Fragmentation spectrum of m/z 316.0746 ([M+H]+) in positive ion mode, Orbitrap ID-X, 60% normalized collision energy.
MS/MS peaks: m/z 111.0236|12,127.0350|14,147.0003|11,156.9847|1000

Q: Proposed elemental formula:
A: C14H15ClFNO4
Q: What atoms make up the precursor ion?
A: C14H16ClFNO4+
Q: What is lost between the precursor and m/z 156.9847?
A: C7H13NO3
Q: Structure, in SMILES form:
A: Fc1ccc(C(=O)N2CC(OC)CC2C(=O)OC)c(Cl)c1
